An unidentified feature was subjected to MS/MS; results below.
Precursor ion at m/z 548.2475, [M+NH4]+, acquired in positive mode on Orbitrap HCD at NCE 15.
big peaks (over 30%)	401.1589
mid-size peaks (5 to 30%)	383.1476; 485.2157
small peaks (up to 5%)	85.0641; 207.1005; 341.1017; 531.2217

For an [M+NH4]+ ion, the uncharged species has mass 548.2475 - 18.0338 = 530.2137 Da.
Entry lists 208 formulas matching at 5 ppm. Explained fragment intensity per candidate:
C21H31FN6O9 0.0 ppm, 100%
C29H35FO6S -0.3 ppm, 100%
C25H26N10O4 -0.3 ppm, 100%
C25H34N6O3S2 +0.6 ppm, 100%
C28H34O10 -2.9 ppm, 100%
Coverage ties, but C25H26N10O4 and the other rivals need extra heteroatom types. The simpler C28H34O10 is right (-2.9 ppm; RDBE 12).
Peak-by-peak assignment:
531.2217 C28H35O10+, loss of ammonia from the adduct (H3N)
485.2157 C27H33O8+, loss of CH5NO2
401.1589 C22H25O7+, loss of C6H13NO3
383.1476 C22H23O6+, loss of C6H15NO4
Name: Gomisin D; Formula: C28H34O10; SMILES: COc1cc2c(c(OC)c1OC)-c1c3cc4c(c1OCC(C)C(C)(O)C(=O)OC2C(C)(O)C(C)C3)OCO4
Note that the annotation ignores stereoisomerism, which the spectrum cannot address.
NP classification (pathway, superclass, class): Shikimates and Phenylpropanoids; Lignans
List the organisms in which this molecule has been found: Schisandra chinensis, Schisandra neglecta
